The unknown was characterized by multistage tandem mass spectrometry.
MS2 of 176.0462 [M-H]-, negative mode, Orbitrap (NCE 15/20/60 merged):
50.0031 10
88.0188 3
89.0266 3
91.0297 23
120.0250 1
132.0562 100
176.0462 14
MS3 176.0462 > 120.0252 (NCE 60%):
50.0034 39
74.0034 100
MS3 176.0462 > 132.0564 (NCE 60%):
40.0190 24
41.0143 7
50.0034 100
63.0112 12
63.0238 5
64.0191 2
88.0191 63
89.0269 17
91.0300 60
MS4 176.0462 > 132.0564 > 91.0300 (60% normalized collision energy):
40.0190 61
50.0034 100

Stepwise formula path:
C8H6N3O2- -(CO2)-> C7H6N3- -(C2H3N)-> C5H3N2-
{"formula": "C8H7N3O2", "smiles": "Cc1nnc2ccc(C(=O)O)cn12"}
